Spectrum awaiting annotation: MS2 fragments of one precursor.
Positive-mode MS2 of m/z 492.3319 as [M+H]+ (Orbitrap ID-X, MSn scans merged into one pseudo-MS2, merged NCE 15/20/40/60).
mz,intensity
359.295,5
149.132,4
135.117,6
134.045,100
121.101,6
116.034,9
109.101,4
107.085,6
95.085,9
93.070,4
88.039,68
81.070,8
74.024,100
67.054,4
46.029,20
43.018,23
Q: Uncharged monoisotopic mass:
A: 491.3247
Q: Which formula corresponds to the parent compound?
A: C28H45NO6
Q: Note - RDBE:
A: 7
Q: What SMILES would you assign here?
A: CC(CCC(=O)O)C1CCC2C3CCC4CC(OC(=O)C(N)CC(=O)O)CCC4(C)C3CCC12C
Q: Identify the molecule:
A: alpha-2,3-sialyltransferase-IN-1
